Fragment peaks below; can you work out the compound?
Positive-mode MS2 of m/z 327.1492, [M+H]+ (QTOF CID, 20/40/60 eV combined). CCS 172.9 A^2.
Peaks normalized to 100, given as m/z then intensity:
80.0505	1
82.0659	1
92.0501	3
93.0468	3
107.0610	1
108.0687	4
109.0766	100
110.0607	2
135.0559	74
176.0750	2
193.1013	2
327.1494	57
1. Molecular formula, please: C14H22N4O3S
2. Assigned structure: Cc1cnccc1NC(=O)NCC1CCN(S(C)(=O)=O)CC1
3. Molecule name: 1-[(1-methanesulfonylpiperidin-4-yl)methyl]-3-(3-methylpyridin-4-yl)urea
